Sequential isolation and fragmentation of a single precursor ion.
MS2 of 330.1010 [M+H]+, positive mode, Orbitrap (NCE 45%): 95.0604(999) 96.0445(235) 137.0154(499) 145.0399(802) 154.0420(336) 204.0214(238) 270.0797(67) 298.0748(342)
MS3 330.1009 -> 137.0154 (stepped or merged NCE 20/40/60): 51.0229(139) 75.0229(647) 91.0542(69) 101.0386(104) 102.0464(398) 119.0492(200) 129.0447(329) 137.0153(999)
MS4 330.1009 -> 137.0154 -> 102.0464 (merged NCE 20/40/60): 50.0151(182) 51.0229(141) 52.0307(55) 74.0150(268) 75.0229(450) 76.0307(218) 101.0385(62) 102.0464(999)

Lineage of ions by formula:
C17H17ClN3O2+ -(C9H11N3O2)-> C8H6Cl+ -(Cl)-> C8H6+
Formula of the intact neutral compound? C17H16ClN3O2
Putative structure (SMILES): COC(CNc1cc(=O)n2ccccc2n1)c1ccccc1Cl
State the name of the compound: 2-{[2-(2-chlorophenyl)-2-methoxyethyl]amino}-4H-pyrido[1,2-a]pyrimidin-4-one
